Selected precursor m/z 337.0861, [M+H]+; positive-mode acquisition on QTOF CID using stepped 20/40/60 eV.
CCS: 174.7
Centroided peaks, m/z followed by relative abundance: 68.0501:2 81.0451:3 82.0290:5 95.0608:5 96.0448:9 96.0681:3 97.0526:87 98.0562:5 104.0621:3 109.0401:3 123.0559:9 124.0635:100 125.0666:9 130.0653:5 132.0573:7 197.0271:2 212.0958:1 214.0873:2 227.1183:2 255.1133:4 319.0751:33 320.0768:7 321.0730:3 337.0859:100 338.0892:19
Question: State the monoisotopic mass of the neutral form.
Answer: 336.0780
Question: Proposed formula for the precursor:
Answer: C15H17N2O5S+
Question: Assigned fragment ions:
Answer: 319.0751 C15H15N2O4S+; 132.0573 C9H8O+; 124.0635 C6H8N2O+; 123.0559 C6H7N2O+; 96.0448 C5H6NO+
Question: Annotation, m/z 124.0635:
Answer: C6H8N2O+
Question: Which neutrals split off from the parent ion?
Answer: H2O (water) to 319.0751
Question: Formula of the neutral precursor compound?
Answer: C15H16N2O5S
Question: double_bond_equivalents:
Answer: 9
Question: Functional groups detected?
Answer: carboxylic acid, aniline nitrogen, sulfonamide, benzene ring, pyridine
Question: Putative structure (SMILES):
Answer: c1(C)cc(C)c(C(=O)O)cc1S(=O)(=O)Nc1ccc(=O)n(C)c1
Question: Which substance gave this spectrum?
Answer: 2,4-dimethyl-5-[(1-methyl-6-oxo-1,6-dihydropyridin-3-yl)sulfamoyl]benzoic acid
